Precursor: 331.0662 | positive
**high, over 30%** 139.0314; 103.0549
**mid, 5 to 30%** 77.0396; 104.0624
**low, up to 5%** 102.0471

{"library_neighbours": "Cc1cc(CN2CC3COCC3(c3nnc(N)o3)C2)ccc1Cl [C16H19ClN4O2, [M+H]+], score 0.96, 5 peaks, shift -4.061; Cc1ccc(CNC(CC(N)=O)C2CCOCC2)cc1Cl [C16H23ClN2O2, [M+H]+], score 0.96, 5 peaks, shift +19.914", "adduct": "[M+H]+", "formula": "C14H13ClF2N2O3", "fragments": "104.0624 C8H8+", "smiles": "c1(OC(F)F)noc(C)c1NC(=O)Cc1cccc(C)c1Cl", "instrument": "Bruker timsTOF Pro 2", "collision_energy": "60 eV", "ccs": "168.3"}
